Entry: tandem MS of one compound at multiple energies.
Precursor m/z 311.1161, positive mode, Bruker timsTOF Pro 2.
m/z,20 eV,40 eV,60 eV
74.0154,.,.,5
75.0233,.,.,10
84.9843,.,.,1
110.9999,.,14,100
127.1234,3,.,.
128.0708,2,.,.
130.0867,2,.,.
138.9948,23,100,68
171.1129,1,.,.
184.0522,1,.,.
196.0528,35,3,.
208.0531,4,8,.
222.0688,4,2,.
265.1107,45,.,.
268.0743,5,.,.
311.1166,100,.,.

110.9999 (C6H4Cl+) becomes the base peak at high energy, while 311.1166 (C15H20ClN2O3+) holds that role at low energy.
{"adduct": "[M+H]+", "fragments": "265.1107 C14H18ClN2O+, 196.0528 C10H11ClNO+, 138.9948 C7H4ClO+, 110.9999 C6H4Cl+", "formula": "C15H19ClN2O3", "smiles": "CC(C(=O)O)N1CCCN(C(=O)c2ccccc2Cl)CC1"}
